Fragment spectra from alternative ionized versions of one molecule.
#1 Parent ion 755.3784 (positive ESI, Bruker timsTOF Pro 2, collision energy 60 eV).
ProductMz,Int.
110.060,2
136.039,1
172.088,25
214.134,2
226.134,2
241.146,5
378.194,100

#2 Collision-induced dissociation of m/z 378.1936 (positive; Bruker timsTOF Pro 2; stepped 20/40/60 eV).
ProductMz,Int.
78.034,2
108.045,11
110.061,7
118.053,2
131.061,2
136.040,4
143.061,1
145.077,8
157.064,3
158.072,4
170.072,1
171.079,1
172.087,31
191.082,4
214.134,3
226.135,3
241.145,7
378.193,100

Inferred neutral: 377.1856 from 755.3784 as [2M+H]+; 377.1863 from 378.1936 as [M+H]+
{"formula": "C21H23N5O2", "fragments": "from the [M+H]+ precursor, 241.145 C14H17N4+, 172.087 C10H10N3+, 145.077 C9H9N2+, 110.061 C6H8NO+, 108.045 C6H6NO+", "smiles": "c1(-n2ncc3c2CC(C)(C)CN(C(=O)c2cccc(=O)n2C)C3)ccccn1"}
